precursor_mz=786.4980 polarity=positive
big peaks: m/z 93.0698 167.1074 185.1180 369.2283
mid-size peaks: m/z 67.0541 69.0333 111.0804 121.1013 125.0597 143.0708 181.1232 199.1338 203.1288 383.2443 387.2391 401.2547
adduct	[M+NH4]+
formula	C41H68O13
class	Tetracarboxylic acids and derivatives
smiles	C1CC(CC(C)OC(=O)C(C)C2CCC(CC(C)OC(=O)C(C)C3CCC(CC(C)OC(=O)C(C)C4CCC(CC(O)CC)O4)O3)O2)OC1C(C)C(=O)O
instrument	Orbitrap ID-X
collision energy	NCE 20/30/60 merged
